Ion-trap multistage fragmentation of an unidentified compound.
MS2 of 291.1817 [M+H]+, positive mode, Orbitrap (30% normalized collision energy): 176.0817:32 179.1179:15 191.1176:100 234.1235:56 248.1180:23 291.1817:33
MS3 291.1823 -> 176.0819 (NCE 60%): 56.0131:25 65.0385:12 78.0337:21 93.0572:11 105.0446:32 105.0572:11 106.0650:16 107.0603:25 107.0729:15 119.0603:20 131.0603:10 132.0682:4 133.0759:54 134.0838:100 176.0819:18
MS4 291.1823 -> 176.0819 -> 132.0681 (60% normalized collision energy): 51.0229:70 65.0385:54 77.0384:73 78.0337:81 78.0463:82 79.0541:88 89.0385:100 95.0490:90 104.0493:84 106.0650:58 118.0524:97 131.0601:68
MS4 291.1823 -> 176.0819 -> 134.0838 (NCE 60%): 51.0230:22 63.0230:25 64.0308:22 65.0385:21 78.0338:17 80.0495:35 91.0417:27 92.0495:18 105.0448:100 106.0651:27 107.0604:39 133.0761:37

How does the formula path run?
C15H23N4O2+ -(C6H13NO)-> C9H10N3O+ -(CH2NO)-> C8H8N2+
C15H23N4O2+ -(C6H13NO)-> C9H10N3O+ -(CNO)-> C8H10N2+
Candidate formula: C15H22N4O2. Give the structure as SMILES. CC1CN(c2ccc(CNC(=O)NC3CC3)cn2)CCO1.
